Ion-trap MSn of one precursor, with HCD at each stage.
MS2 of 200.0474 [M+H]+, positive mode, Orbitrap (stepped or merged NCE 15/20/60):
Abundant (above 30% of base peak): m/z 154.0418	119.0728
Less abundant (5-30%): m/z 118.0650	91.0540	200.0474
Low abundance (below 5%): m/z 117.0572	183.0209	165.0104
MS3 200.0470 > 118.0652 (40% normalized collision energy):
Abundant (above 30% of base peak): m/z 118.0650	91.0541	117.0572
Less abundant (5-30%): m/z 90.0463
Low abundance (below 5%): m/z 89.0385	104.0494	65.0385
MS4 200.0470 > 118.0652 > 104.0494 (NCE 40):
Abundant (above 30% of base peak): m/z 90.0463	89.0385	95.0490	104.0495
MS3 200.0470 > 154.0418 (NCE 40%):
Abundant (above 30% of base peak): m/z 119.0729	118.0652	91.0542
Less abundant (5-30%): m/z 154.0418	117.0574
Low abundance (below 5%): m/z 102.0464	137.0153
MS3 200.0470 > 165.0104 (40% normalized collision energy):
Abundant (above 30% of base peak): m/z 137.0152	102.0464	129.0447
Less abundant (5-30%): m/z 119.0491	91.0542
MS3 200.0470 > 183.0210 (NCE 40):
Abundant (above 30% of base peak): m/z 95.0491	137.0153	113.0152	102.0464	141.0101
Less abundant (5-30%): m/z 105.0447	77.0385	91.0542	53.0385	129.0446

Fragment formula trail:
C9H11ClNO2+ -(CH3ClO2)-> C8H8N+ -(CH2)-> C7H6N+
C9H11ClNO2+ -(CH2O2)-> C8H9ClN+
C9H11ClNO2+ -(H5NO)-> C9H6ClO+
C9H11ClNO2+ -(H3N)-> C9H8ClO2+
formula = C9H10ClNO2
smiles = NC(Cc1ccccc1Cl)C(=O)O
